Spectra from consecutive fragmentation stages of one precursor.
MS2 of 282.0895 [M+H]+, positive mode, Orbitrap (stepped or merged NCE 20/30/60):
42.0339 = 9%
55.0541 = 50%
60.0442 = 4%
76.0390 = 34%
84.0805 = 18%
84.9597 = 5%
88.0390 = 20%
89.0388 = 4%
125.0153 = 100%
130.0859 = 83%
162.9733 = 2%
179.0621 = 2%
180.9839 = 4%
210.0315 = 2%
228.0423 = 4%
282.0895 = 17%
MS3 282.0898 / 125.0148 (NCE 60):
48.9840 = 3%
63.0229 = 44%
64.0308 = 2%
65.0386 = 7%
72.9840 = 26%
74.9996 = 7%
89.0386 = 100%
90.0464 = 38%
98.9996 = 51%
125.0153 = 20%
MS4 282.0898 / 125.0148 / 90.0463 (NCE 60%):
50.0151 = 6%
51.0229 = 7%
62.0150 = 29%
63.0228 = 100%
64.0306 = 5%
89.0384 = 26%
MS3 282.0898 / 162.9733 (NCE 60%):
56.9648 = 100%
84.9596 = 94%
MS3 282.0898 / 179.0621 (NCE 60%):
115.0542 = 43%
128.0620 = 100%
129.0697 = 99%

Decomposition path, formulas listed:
C14H17ClNO3+, minus C7H11NO3 gives C7H6Cl+, minus Cl gives C7H6+
FORMULA: C14H16ClNO3
SMILES: c1cc(Cl)ccc1CC(=O)N(CC(=O)O)CC1CC1
